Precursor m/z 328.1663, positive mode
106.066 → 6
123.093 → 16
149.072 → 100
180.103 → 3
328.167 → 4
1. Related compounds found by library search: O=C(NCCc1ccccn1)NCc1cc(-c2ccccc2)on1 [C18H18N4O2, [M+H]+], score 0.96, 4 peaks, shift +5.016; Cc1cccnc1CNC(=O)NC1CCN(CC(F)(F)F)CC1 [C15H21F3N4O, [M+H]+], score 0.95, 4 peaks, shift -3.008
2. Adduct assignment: [M+H]+
3. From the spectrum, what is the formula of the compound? C18H21N3O3
4. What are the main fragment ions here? 180.103 C10H14NO2+, 149.072 C8H9N2O+, 123.093 C7H11N2+, 106.066 C7H8N+
5. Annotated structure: COc1cccc2c1OCC(NC(=O)NCCc1ccccn1)C2
6. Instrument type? Bruker timsTOF Pro 2
7. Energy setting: 20 eV
8. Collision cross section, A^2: 182.4
